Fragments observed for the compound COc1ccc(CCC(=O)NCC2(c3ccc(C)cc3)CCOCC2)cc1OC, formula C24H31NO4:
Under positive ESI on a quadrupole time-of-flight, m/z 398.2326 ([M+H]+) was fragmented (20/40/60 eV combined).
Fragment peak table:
151.0758:100[C9H11O2+] 398.2331:48[C24H32NO4+] 143.0859:35[C11H11+] 105.0702:23[C8H9+] 171.1170:19[C13H15+] 206.1542:16[C13H20NO+] 193.0862:14[C11H13O3+] 145.1011:9[C11H13+]
Ion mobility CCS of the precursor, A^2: 197.9
